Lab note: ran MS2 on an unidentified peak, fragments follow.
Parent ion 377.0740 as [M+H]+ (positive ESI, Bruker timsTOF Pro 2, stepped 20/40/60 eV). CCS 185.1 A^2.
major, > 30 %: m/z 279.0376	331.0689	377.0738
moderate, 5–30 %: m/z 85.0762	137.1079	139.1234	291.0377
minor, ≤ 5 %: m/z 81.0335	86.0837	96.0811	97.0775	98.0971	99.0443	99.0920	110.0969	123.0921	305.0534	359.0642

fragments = 331.0689 C14H17ClFN2O2S+; 291.0377 C11H13ClFN2O2S+; 279.0376 C10H13ClFN2O2S+; 139.1234 C8H15N2+; 85.0762 C4H9N2+
formula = C15H18ClFN2O4S
groups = carboxylic acid; tertiary amine; sulfonamide; benzene ring; piperazine; aryl fluoride; aryl chloride
smiles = O=C(O)C(C1CC1)N1CCN(S(=O)(=O)c2ccc(F)c(Cl)c2)CC1
name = 2-[4-(3-chloro-4-fluorobenzenesulfonyl)piperazin-1-yl]-2-cyclopropylacetic acid
